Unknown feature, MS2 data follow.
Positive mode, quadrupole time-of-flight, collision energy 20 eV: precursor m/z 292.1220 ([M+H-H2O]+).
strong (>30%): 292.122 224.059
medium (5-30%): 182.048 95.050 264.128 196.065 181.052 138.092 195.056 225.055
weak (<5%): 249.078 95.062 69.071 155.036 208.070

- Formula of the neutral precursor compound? C15H20ClN3O2
- What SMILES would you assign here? CC(O)(C(=O)N1CCN(c2ncccc2Cl)CC1)C1CC1
